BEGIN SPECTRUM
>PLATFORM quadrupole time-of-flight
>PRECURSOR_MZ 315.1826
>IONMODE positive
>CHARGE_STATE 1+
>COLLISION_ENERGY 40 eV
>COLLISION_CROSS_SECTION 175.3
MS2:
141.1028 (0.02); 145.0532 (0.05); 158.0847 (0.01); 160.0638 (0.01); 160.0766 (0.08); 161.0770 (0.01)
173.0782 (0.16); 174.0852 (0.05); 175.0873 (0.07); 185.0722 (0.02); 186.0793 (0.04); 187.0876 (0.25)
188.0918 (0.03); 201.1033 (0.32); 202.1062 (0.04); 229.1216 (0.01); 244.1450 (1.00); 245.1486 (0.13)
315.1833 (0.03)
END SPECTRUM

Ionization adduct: [M+H]+
Q: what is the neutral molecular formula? C17H22N4O2
Report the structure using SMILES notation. CCNC(=O)N1CCN(c2ccnc3ccc(OC)cc23)CC1
